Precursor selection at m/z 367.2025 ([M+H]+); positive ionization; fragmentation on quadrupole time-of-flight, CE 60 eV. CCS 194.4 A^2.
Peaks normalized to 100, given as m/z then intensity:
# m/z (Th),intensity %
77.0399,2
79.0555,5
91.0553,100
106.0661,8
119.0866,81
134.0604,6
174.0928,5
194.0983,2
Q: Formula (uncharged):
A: C22H26N2O3
Q: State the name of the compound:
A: 2-methyl-N-[2-methyl-3-(morpholine-4-carbonyl)phenyl]-2-phenylpropanamide
Q: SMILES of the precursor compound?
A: Cc1c(NC(=O)C(C)(C)c2ccccc2)cccc1C(=O)N1CCOCC1
